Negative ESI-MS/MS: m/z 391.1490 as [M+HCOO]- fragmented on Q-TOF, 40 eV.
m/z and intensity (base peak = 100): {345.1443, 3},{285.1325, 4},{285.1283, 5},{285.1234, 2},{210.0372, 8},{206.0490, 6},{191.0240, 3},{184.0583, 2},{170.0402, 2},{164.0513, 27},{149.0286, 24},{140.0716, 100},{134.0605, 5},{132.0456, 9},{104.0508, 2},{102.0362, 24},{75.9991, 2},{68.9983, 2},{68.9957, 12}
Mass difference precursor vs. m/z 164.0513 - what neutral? C8H15F2NO4
Which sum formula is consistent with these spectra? C16H21F3N2O3
How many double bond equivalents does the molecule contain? 6
What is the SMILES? FC(F)(F)C(NC(=O)NC1CCC(O)CC1)c1ccc(OC)cc1
